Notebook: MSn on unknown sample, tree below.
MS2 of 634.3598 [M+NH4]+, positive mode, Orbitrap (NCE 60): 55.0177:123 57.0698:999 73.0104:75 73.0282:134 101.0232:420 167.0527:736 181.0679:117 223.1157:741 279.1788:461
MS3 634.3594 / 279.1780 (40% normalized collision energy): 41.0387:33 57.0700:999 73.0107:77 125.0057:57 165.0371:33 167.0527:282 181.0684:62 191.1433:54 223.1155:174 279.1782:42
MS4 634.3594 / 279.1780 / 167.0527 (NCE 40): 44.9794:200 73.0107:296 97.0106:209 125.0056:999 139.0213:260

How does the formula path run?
C35H56NO5S2+, minus C18H29NO4S gives C17H27OS+
Candidate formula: C35H52O5S2
Proposed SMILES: CC(C)(Sc1cc(C(C)(C)C)c(O)c(C(C)(C)C)c1)Sc1cc(C(C)(C)C)c(OC(=O)CCC(=O)O)c(C(C)(C)C)c1
Compound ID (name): Succinobucol
